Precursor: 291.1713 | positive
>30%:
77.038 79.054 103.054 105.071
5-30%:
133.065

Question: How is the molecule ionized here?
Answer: [M+H]+
Question: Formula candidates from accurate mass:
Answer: C15H27ClO3 (-2.9 ppm), C16H22N2O3 (+3.4 ppm), C16H22F4 (-6.0 ppm), C13H26N2O3S (-8.2 ppm), C11H20F2N6O (-9.1 ppm); 16 CHNOPSFCl formulas within 10 ppm
Question: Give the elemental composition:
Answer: C16H22N2O3
Question: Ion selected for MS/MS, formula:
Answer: C16H23N2O3+
Question: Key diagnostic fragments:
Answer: 77.038 = phenyl
Question: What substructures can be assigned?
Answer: carboxylic acid; amide; tertiary amine; benzene ring; piperazine
Question: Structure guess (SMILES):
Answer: Cc1cc(C)cc(C(=O)N2CCN(CCC(=O)O)CC2)c1
Question: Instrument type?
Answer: Bruker timsTOF Pro 2
Question: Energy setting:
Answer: 60 eV
Question: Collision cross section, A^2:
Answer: 178.0
